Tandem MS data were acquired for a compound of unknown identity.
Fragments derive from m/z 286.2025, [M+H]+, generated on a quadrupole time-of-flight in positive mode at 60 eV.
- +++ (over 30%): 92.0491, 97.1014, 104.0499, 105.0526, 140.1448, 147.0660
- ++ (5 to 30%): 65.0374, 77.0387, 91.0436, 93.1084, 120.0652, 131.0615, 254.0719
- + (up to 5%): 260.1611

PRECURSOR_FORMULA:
C16H24N5+
Fragment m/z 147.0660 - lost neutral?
C9H17N
What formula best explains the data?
C16H23N5
Anyone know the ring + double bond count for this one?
8
Structure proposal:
CN(Cc1nnnn1-c1ccccc1)C1CCCCCC1
